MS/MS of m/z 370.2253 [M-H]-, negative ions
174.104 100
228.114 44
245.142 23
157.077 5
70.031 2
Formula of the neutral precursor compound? C20H29N5O2
Fragment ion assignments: 245.142 C13H17N4O-; 228.114 C13H14N3O-; 174.104 C10H12N3-
Precursor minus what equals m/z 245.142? C7H11NO
Annotation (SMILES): O=C(CCNC(=O)NC1CCCCC1)NCCCc1nc2ccccc2[nH]1
Which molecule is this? N-[3-(1H-1,3-benzodiazol-2-yl)propyl]-3-[(cyclohexylcarbamoyl)amino]propanamide
Instrument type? Bruker timsTOF Pro 2
CE: 40 eV
Collision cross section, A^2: 189.1
